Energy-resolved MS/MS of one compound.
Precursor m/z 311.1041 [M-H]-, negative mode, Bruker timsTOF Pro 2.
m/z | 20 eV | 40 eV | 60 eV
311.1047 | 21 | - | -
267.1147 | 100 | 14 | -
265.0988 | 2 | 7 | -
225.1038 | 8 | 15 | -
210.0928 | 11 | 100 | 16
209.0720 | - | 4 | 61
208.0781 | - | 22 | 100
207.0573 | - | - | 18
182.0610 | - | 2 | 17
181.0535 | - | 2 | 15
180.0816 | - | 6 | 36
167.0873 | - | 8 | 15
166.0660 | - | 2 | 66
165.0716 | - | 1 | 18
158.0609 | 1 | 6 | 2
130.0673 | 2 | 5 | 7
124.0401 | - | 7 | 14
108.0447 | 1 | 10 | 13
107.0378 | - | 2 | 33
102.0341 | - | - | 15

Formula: C17H16N2O4
Smiles: Cn1cc(C(=O)N2Cc3ccccc3CC2C(=O)O)ccc1=O
Name: 2-(1-methyl-6-oxo-1,6-dihydropyridine-3-carbonyl)-1,2,3,4-tetrahydroisoquinoline-3-carboxylic acid
